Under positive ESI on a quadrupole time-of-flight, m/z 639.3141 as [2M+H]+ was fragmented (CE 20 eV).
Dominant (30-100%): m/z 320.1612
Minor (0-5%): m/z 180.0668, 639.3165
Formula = C16H21N3O4
Fragments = 320.1612 C16H22N3O4+, 180.0668 C9H10NO3+
Smiles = Cc1cc(O)cc(=O)n1CCC(=O)N1CCCC2C(=O)NCC21
